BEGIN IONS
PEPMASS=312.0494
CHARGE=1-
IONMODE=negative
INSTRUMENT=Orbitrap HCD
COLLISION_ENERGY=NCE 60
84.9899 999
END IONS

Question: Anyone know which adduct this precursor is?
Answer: [M-H]-
Question: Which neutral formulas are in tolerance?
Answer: C14H10F3NO4 (+1.5 ppm), C11H15Cl2F2N3O (+2.1 ppm), C12H15N3O3S2 (+3.8 ppm), C12H15F4NS2 (-4.9 ppm); 30 CHNOPSFCl formulas within 5 ppm
Question: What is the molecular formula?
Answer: C14H10F3NO4
Question: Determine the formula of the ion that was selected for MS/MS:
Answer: C14H9F3NO4-
Question: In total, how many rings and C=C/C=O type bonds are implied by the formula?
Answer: 9
Question: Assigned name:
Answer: 5-Cyclopropyl-3-(2-(trifluoromethoxy)phenyl)isoxazole-4-carboxylic acid
Question: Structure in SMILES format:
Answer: O=C(O)c1c(-c2ccccc2OC(F)(F)F)noc1C1CC1
